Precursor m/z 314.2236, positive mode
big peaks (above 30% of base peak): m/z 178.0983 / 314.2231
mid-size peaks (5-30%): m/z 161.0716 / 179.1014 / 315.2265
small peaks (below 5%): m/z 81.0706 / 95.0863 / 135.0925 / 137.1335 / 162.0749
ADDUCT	[M+H]+
FORMULA	C19H27N3O
PRECURSOR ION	C19H28N3O+
FRAGMENTS	178.0983 C9H12N3O+; 161.0716 C9H9N2O+
RDBE	8
SMILES	C1CC(Nc2ccc3c(c2)N(C(N)=O)CC3)CCC12CCCC2
INSTRUMENT	Bruker timsTOF Pro 2
COLLISION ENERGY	20 eV
CCS	184.7
